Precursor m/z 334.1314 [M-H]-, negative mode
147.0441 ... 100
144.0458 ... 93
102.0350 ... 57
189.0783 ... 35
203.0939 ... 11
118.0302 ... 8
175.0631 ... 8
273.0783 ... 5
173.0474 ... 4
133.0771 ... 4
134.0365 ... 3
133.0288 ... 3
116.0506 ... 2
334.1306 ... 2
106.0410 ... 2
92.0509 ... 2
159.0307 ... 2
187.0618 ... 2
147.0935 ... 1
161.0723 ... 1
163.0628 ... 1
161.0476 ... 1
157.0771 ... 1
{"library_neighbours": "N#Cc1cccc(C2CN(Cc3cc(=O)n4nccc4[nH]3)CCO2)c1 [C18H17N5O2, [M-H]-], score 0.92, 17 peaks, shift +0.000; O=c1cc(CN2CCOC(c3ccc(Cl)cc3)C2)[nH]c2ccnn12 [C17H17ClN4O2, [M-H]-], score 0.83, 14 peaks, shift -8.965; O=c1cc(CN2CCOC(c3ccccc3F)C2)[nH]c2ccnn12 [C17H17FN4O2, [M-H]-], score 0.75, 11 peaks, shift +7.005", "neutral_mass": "335.1382", "formula": "C18H17N5O2", "name": "4-[4-({7-oxo-4H,7H-pyrazolo[1,5-a]pyrimidin-5-yl}methyl)morpholin-2-yl]benzonitrile", "smiles": "N#Cc1ccc(C2CN(Cc3cc(=O)n4nccc4[nH]3)CCO2)cc1", "instrument": "Bruker timsTOF Pro 2", "collision_energy": "40 eV", "ccs": "185.3"}
